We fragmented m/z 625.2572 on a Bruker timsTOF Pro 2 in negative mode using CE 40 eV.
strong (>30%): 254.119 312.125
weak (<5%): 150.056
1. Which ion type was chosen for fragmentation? [2M-H]-
2. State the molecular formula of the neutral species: C18H19NO4
3. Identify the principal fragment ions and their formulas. 312.125 C18H18NO4-, 254.119 C16H16NO2-
4. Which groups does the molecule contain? carboxylic acid, amide, benzene ring
5. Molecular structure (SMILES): CN(CCc1ccccc1)C(=O)c1cccc(OCC(=O)O)c1
